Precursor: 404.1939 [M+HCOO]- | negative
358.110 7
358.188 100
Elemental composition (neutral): C18H25N5O3
Which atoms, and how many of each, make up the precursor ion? C19H26N5O5-
Name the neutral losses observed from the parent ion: CH2O2 (formic acid from the adduct) to 358.188
Substructures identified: amide; piperidine; pyrazole
Structure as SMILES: C1CC(C)(c2nc(C)no2)CCN1C(=O)c1n[nH]c2c1CC(C)OC2C
Which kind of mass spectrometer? Orbitrap ID-X
Collision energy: NCE 15%
